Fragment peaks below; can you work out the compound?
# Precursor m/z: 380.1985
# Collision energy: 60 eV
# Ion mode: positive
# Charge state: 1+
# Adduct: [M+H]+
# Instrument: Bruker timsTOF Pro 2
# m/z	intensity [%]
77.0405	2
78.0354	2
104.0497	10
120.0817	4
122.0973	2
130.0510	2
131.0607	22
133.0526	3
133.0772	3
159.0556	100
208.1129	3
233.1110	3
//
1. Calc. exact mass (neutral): 379.1896
2. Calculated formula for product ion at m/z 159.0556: C9H7N2O+
3. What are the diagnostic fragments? 120.0817 = phenylalanine immonium; 77.0405 = phenyl
4. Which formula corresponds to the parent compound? C22H25N3O3
5. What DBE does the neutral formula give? 12
6. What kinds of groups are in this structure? ester, amide, benzene ring, pyridine, pyrazole
7. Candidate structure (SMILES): Cc1ccn2ncc(C(=O)NC(Cc3ccccc3)C(=O)OC(C)(C)C)c2c1
8. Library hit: tert-butyl (2S)-2-({5-methylpyrazolo[1,5-a]pyridin-3-yl}formamido)-3-phenylpropanoate
